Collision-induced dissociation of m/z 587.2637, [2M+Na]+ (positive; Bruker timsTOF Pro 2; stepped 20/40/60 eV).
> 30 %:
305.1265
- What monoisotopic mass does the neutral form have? 282.1368
- Based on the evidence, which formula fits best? C17H18N2O2
- Best-matching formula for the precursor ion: C34H36N4NaO4+
